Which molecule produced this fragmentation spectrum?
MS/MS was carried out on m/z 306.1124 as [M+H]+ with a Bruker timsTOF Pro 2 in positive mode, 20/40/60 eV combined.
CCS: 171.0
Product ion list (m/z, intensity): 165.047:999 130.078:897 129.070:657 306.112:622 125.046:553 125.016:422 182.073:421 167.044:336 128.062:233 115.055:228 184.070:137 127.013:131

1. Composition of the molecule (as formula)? C14H16ClN5O
2. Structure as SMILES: c1cc(Cl)ccc1C1CCCN1C(=O)CCc1nn[nH]n1
